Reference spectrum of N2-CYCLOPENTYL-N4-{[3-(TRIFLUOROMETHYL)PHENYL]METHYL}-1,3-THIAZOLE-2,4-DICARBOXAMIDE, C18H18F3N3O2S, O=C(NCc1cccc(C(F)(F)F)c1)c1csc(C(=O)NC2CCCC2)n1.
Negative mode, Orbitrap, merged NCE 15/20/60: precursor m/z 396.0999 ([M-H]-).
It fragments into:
50.0030 293
83.9907 237
285.0315 999
396.1012 42
